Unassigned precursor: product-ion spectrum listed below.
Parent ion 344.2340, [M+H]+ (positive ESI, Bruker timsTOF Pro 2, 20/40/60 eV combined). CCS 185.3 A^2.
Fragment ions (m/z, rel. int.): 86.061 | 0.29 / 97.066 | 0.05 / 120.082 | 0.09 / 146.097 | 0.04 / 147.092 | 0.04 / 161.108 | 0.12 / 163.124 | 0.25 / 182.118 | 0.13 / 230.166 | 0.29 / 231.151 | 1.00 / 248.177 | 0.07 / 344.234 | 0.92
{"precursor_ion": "C20H30N3O2+", "fragments": "231.151 C14H19N2O+; 230.166 C14H20N3+; 86.061 C4H8NO+", "formula": "C20H29N3O2", "groups": "amide, aniline nitrogen, benzene ring, piperazine", "smiles": "C(CNC(=O)C1CCCC1)CC(=O)N1CCN(c2ccccc2)CC1"}
